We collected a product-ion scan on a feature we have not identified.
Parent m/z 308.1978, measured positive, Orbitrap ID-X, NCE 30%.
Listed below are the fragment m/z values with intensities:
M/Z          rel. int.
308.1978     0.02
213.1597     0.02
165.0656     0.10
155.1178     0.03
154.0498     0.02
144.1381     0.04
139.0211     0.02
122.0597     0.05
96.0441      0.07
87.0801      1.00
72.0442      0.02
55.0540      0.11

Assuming [M+H]+, subtracting the adduct gives 308.1978 - 1.0073 = 307.1905 Da for the neutral.
The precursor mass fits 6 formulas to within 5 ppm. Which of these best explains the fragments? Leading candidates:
C13H26FN3O4 -0.7 ppm, 82%
C9H25N9OS +0.8 ppm, 85%
C14H30NO4P -2.3 ppm, 79%
C15H30ClNO3 -2.9 ppm, 79%
C16H25N3O3 +3.0 ppm, 99%
Scoring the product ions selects C16H25N3O3 (mass error +3.0 ppm, RDBE 6).
Which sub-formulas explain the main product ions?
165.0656 C8H9N2O2+, loss of C8H17NO
144.1381 C8H18NO+, loss of C8H8N2O2
122.0597 C7H8NO+, loss of C9H18N2O2
96.0441 C5H6NO+, loss of C11H20N2O2
87.0801 C5H11O+, loss of C11H15N3O2
55.0540 C4H7+, loss of C12H19N3O3
Cleavage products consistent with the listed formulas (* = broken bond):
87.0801 *C(C)(C)COC
55.0540 *CC(*)(C)C
Formula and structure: C16H25N3O3; COCC(C)(C)C(=O)N1CCCC(c2noc(C3CC3)n2)C1
